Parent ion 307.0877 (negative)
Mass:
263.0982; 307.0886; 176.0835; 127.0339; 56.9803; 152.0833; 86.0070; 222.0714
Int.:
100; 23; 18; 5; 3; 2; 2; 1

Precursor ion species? [M-H]-. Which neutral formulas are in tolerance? C13H14ClFN6 (-0.9 ppm), C14H22Cl2O3 (+1.2 ppm), C10H17FN4O4S (-1.6 ppm), C13H16N4O3S (+2.2 ppm), C11H18F2N4S2 (+2.9 ppm); 28 CHNOPSFCl formulas within 5 ppm. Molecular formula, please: C13H16N4O3S. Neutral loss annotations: CO2 (carbon dioxide) to 263.0982. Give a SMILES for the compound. Cc1nn(C)c(C)c1C(=O)NCCc1nc(C(=O)O)cs1. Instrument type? Orbitrap ID-X. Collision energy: 15% (normalized).
